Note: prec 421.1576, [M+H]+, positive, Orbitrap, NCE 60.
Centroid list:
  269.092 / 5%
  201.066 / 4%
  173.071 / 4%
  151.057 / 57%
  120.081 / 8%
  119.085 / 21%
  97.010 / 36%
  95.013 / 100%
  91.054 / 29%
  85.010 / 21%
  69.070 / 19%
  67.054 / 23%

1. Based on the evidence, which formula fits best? C24H24N2O3S
2. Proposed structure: O=C(c1ccco1)N1CCc2ccc(NC(=O)C3(c4cccs4)CCCC3)cc2C1
